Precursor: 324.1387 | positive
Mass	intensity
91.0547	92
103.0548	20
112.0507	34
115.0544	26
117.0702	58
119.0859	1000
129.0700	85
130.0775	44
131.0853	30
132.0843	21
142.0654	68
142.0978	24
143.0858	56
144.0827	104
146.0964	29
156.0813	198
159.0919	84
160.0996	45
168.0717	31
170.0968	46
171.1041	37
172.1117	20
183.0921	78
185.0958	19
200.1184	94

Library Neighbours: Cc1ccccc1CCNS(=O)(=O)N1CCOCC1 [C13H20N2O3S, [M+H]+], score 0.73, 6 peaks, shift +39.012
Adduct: [M+H]+
Formula: C15H21N3O3S
Precursor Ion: C15H22N3O3S+
Rdbe: 7
Smiles: CCCn1c(CO)nnc1S(=O)(=O)Cc1c(C)cccc1C
Instrument: Bruker timsTOF Pro 2
Collision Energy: 40 eV
Ccs: 171.0
